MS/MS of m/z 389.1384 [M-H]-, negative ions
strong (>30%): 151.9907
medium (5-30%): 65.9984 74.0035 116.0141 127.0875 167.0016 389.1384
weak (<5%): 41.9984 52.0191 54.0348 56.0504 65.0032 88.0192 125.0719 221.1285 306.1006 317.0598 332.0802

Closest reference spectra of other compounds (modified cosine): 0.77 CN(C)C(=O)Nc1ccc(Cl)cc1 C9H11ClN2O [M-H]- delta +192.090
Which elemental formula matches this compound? C19H23ClN4O3
Compute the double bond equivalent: 10
In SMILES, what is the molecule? CN(CC(=O)NC1CC1)C(=O)C1CCN(c2noc3ccc(Cl)cc23)CC1
MS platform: Orbitrap ID-X, MSn scans merged into one pseudo-MS2
Energy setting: stepped or merged NCE 20/30/40/60
